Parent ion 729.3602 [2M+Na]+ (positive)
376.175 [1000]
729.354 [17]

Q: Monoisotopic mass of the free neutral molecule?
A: 353.1852
Q: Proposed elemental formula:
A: C19H23N5O2
Q: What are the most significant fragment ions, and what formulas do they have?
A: 376.175 C19H23N5NaO2+
Q: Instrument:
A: Bruker timsTOF Pro 2
Q: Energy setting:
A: 20 eV
Q: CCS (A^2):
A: 275.7
